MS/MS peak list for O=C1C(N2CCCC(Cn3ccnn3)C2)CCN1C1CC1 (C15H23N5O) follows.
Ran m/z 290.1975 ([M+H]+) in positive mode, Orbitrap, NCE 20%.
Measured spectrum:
BIG PEAKS, above 30% of base peak: [221.1648	290.1977]
MID-SIZE PEAKS, 5-30%: [124.1117	167.1177	193.1446	219.1491]
SMALL PEAKS, below 5%: [125.1070	205.1340]
